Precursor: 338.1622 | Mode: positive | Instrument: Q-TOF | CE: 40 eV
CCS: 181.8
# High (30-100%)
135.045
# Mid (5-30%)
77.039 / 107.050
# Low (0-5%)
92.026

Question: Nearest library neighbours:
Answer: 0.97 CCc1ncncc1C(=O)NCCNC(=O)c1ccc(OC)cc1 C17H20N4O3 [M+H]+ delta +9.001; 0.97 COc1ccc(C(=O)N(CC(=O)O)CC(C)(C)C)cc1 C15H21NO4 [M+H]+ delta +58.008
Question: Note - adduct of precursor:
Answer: [M+H]+
Question: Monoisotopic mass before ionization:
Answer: 337.1539
Question: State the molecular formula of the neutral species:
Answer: C18H19N5O2
Question: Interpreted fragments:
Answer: 135.045 C8H7O2+, 107.050 C7H7O+, 77.039 C6H5+
Question: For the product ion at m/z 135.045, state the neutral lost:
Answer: C10H13N5
Question: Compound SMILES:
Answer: COc1ccc(C(=O)Nc2ccccc2-c2nnnn2C(C)C)cc1
